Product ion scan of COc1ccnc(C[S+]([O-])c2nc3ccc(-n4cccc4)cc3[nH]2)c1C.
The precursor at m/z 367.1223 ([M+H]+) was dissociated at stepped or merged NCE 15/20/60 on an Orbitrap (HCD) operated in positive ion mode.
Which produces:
106.0649 30 C7H8N+
107.0728 124 C7H9N+
108.0806 143 C7H10N+
122.0598 279 C7H8NO+
136.0755 316 C8H10NO+
137.0835 407 C8H11NO+
151.0085 26 C7H5NOS+
154.0862 109
166.0320 213 C8H8NOS+
167.0398 60 C8H9NOS+
184.0427 999 C8H10NO2S+
184.0865 31 C11H10N3+
187.0323 34
214.0435 38 C11H8N3S+
